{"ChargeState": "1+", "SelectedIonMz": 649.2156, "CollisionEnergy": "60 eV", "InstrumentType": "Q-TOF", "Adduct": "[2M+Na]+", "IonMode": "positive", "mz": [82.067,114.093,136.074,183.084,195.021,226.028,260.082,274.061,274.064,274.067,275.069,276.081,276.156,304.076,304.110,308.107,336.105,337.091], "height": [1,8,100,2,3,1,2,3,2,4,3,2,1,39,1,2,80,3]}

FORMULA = C15H17F2NO4
SMILES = COCC1(C(=O)O)CCCN1C(=O)Cc1c(F)cccc1F
